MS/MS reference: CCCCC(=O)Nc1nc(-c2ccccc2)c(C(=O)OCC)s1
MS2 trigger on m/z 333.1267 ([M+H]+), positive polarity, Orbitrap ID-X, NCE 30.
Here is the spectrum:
mz,intensity
57.0697,3
203.0273,19
221.0379,15
249.0692,100
290.0682,2
333.1252,3
